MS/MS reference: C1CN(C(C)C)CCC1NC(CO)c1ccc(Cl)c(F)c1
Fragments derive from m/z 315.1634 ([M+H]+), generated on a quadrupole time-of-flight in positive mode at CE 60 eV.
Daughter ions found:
High	84.0810 [C5H10N+],126.1282 [C8H16N+]
Mid	70.0649 [C4H8N+],82.0649 [C5H8N+],89.0393,109.0456 [C7H6F+],110.0975 [C7H12N+],120.0371 [C8H5F+],125.0138,134.9995 [C8H4Cl+]
Low	67.0537 [C5H7+],83.0290,119.0287 [C8H4F+],125.0183,155.0053 [C8H5ClF+],163.0055
CCS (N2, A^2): 171.6
